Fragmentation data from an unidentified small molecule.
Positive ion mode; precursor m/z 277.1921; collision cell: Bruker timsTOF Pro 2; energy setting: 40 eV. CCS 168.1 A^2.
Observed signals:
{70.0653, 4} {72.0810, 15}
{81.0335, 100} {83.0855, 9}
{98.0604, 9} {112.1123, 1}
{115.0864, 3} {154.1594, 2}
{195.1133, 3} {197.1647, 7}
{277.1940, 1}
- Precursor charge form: [M+H]+
- Theoretical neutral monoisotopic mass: 276.1838
- Formula, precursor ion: C16H25N2O2+
- Assigned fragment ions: 98.0604 C5H8NO+; 81.0335 C5H5O+; 72.0810 C4H10N+
- What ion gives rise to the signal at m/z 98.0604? C5H8NO+
- Neutral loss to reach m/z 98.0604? C11H17NO
- Neutral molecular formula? C16H24N2O2
- Ring/double-bond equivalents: 6
- Substructure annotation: urea; furan
- Which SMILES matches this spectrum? O=C(NCc1ccoc1)N(CC1CC1)C1CCCCC1
- Compound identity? 1-cyclohexyl-1-(cyclopropylmethyl)-3-[(furan-3-yl)methyl]urea
